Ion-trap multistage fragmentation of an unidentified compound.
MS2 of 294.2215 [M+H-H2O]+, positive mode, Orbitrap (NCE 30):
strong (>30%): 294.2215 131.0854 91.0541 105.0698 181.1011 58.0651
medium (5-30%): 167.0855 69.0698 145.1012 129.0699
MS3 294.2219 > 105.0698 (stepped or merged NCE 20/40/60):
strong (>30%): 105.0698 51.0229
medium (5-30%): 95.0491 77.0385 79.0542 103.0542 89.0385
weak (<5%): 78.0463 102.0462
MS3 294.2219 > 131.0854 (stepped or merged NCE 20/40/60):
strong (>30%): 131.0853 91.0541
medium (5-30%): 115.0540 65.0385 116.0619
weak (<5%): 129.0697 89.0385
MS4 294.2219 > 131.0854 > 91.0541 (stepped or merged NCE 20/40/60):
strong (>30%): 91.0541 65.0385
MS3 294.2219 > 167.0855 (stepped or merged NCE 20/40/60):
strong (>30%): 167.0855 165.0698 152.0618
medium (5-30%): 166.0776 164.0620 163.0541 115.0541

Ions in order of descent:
C21H28N+ -(C13H19N)-> C8H9+
C21H28N+ -(C11H17N)-> C10H11+ -(C3H4)-> C7H7+
formula: C21H29NO
smiles: c1ccccc1CC(c1ccccc1)C(C)(O)CCCN(C)C
